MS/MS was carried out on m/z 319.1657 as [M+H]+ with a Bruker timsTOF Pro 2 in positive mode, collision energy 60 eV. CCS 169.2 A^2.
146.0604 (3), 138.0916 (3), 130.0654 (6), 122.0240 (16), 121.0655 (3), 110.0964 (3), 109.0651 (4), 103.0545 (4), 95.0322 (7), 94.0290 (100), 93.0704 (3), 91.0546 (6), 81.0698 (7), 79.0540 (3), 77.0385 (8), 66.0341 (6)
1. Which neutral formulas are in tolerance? C17H22N2O4 (+1.5 ppm), C15H24F2N2OS (+2.1 ppm), C10H19FN8O3 (+6.3 ppm); 34 CHNOPSFCl formulas within 10 ppm
2. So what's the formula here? C17H22N2O4
3. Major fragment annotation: 122.0240 C6H4NO2+, 94.0290 C5H4NO+, 91.0546 C7H7+, 81.0698 C6H9+, 77.0385 C6H5+
4. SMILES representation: CC(C)Oc1cccnc1C(=O)N1CCC2(CC1)CC2C(=O)O
